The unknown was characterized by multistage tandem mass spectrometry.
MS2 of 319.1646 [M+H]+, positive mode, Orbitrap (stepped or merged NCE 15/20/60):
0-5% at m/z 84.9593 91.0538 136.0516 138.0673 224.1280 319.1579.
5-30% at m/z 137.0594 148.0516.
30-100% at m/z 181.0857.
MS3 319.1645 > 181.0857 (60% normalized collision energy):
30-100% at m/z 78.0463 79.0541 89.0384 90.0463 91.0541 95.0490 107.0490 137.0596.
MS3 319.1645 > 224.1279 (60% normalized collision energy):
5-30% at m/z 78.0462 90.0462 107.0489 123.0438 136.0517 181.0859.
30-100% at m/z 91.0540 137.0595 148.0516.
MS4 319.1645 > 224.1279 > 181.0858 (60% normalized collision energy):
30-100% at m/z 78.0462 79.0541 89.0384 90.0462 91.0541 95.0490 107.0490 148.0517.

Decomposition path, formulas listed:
C17H23N2O4+ -(C7H10N2O)-> C10H13O3+
C17H23N2O4+ -(C5H5NO)-> C12H18NO3+ -(C2H5N)-> C10H13O3+
1. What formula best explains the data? C17H22N2O4
2. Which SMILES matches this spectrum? COc1cc(CNCCOc2ccccn2)cc(OC)c1OC
